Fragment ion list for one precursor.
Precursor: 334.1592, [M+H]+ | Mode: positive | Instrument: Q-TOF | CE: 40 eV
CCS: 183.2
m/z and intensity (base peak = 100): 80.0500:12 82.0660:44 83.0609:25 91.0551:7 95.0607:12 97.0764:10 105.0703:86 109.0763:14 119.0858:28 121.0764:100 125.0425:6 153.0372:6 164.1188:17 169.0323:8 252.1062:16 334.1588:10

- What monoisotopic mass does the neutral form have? 333.1511
- Top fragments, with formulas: 164.1188 C9H14N3+, 121.0764 C7H9N2+, 105.0703 C8H9+, 83.0609 C4H7N2+, 82.0660 C5H8N+
- Formula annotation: C17H23N3O2S
- Note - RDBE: 8
- Annotated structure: Cc1ccc(C)c(S(=O)(=O)CCN2CC(n3cc(C)cn3)C2)c1
- Name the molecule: 1-{1-[2-(2,5-dimethylbenzenesulfonyl)ethyl]azetidin-3-yl}-4-methyl-1H-pyrazole
